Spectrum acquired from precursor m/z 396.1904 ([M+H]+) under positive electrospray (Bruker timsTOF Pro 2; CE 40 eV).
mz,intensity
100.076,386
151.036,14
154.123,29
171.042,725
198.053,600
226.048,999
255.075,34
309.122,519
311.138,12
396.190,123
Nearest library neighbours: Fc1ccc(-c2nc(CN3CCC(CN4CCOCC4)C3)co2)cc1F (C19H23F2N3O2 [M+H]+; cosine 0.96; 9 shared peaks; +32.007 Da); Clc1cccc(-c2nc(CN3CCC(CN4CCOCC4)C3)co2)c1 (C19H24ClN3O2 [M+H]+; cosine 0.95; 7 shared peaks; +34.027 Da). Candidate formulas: C15H30N3O7P (+2.5 ppm), C20H24F3N3O2 (+2.7 ppm), C14H26F5N3O4 (-3.1 ppm), C15H31ClN5O3P (-5.5 ppm); 87 CHNOPSFCl formulas within 10 ppm. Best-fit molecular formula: C20H24F3N3O2. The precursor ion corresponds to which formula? C20H25F3N3O2+. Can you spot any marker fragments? 100.076 = methylene-morpholinium. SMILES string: FC(F)(F)c1ccc(-c2nc(CN3CCC(CN4CCOCC4)C3)co2)cc1. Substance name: 4-{[1-({2-[4-(trifluoromethyl)phenyl]-1,3-oxazol-4-yl}methyl)pyrrolidin-3-yl]methyl}morpholine.
